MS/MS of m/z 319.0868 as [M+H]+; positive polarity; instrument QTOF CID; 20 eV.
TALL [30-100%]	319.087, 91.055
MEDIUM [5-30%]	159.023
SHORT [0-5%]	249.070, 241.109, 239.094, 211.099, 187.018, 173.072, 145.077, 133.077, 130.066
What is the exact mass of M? 318.0787
What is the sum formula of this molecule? C14H14N4O3S
Label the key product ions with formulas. 241.109 C13H13N4O+, 211.099 C12H11N4+, 133.077 C8H9N2+, 91.055 C7H7+
Which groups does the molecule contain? sulfone, benzene ring, imidazole
Structure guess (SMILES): n1ccn(Cc2nc(Cc3ccccc3)no2)c1S(C)(=O)=O
